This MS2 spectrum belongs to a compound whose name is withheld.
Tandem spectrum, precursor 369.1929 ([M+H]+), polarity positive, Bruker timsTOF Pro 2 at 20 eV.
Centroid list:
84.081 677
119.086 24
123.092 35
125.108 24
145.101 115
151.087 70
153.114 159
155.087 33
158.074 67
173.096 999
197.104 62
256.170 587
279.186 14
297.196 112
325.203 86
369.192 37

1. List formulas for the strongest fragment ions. 325.203 C19H25N4O+, 256.170 C17H22NO+, 197.104 C8H13N4O2+, 173.096 C12H13O+, 155.087 C12H11+, 153.114 C7H13N4+, 145.101 C11H13+, 84.081 C5H10N+
2. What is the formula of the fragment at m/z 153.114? C7H13N4+
3. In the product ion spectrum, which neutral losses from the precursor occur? CO2 (carbon dioxide) to 325.203
4. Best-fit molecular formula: C20H24N4O3
5. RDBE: 11
6. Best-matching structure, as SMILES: Cc1ccc(C2CC2C(=O)N2CCCC(n3cc(C(=O)O)nn3)C2)cc1C
